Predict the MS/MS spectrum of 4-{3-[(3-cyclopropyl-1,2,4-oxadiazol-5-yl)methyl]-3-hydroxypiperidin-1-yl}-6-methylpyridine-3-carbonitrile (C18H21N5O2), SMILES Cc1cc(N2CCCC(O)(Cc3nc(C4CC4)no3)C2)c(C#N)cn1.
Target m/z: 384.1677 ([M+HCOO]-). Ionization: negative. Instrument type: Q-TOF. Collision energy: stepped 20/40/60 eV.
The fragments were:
msms = [(320.1516, 100, "C18H18N5O-"), (108.0448, 23, "C6H6NO-"), (214.0973, 19, "C12H12N3O-"), (338.1486, 7), (338.1630, 5, "C18H20N5O2-")]
CCS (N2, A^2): 193.7
